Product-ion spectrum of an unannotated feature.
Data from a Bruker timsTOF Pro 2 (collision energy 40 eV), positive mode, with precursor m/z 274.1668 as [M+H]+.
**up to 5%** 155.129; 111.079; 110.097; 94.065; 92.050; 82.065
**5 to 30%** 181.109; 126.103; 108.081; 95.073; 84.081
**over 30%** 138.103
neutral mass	273.1590
precursor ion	C14H20N5O+
fragments	181.109 C8H13N4O+, 138.103 C7H12N3+, 126.103 C6H12N3+
formula	C14H19N5O
rdbe	8
groups	urea, benzene ring
smiles	CC(C)c1nnc(CNC(=O)Nc2ccccc2)n1C
